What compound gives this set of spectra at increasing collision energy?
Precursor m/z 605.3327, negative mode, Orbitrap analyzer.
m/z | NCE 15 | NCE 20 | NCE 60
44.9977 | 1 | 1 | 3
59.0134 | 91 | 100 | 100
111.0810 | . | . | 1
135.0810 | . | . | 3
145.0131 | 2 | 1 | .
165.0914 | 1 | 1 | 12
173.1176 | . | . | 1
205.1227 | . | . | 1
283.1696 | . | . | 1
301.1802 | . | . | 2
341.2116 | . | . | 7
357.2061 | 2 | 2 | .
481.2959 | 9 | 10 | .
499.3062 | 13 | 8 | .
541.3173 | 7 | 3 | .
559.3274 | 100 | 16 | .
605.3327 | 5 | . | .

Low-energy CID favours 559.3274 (C32H47O8-), whereas high-energy CID favours 59.0134 (C2H3O2-).
ADDUCT	[M+HCOO]-
FRAGMENTS	559.3274 C32H47O8-; 499.3062 C30H43O6-; 165.0914 C10H13O2-; 59.0134 C2H3O2-
FORMULA	C32H48O8
NP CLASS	Terpenoids > Triterpenoids
SMILES	CC(=O)OC(C)(C)CCC(=O)C(C)(O)C1C(O)CC2(C)C3CC=C4C(CC(O)C(=O)C4(C)C)C3(C)C(=O)CC12C
NAME	Dihydrocucurbitacin b
REPORTED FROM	Bryonia alba, Wilbrandia ebracteata, Bryonia dioica and 2 more
